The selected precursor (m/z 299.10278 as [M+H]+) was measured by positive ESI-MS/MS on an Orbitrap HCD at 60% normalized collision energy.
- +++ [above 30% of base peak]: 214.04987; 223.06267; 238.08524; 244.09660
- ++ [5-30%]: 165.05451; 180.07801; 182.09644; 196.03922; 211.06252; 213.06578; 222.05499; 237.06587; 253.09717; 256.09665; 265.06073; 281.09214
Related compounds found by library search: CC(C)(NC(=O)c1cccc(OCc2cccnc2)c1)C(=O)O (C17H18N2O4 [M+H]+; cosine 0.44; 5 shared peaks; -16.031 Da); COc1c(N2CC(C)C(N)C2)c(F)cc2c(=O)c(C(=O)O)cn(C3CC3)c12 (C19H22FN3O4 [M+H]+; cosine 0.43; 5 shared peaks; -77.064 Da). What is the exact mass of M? 298.0954. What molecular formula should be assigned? C16H14N2O4. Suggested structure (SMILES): CC(C)c1ccc2oc3nc(N)c(C(=O)O)cc3c(=O)c2c1. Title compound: amlexanox.
